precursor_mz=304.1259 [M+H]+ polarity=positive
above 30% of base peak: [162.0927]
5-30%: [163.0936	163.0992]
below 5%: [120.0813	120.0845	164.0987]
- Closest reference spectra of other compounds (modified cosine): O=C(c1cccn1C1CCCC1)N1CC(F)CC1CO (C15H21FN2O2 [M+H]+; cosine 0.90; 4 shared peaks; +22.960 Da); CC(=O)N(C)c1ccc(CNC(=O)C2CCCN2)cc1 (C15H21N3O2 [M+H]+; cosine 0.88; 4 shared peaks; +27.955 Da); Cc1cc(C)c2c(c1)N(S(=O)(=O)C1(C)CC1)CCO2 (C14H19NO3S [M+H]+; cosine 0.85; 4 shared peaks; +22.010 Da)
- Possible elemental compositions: C13H16F3N3O2 (-2.8 ppm), C9H22ClN3O6 (-3.6 ppm), C11H15F6N3 (+5.3 ppm), C9H20F2N3O4P (+8.8 ppm); 33 CHNOPSFCl formulas within 10 ppm
- Candidate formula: C13H16F3N3O2
- What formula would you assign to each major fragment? 120.0813 C8H10N+
- Name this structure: N-[3-(1-{[(2,2,2-trifluoroethyl)carbamoyl]amino}ethyl)phenyl]acetamide
- Canonical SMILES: CC(=O)Nc1cccc(C(C)NC(=O)NCC(F)(F)F)c1
- Instrument: Bruker timsTOF Pro 2
- CE: 20 eV
- Collision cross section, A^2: 160.7
